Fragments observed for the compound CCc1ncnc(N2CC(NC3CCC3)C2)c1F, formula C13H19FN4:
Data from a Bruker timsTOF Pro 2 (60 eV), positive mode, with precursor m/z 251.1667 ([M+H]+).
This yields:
mz	intensity	ion
112.044	999	C5H5FN2+
139.055	978
125.052	805	C6H6FN2+
71.031	716
154.078	636	C7H9FN3+
137.052	627	C7H6FN2+
98.041	618
138.060	593	C7H7FN2+
78.035	541	C5H4N+
153.070	382
123.036	377	C6H4FN2+
85.033	340
